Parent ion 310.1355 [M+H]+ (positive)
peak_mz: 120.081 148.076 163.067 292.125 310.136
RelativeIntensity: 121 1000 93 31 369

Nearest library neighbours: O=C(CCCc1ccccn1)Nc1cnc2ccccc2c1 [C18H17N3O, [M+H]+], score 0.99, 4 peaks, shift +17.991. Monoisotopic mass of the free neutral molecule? 309.1277. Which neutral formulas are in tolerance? C18H16FN3O (+1.6 ppm), C16H21FNO2P (-3.8 ppm), C17H21ClFNO (-4.4 ppm), C13H22F2NO3P (-7.5 ppm); 33 CHNOPSFCl formulas within 10 ppm. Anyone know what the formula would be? C18H16FN3O. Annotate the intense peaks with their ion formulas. 292.125 C18H15FN3+, 163.067 C9H8FN2+, 148.076 C9H10NO+, 120.081 C8H10N+. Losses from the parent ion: H2O (water) to 292.125. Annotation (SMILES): O=C(CCCc1ccccn1)Nc1cnc2c(F)cccc2c1. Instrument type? Bruker timsTOF Pro 2. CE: 20 eV. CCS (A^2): 177.6.
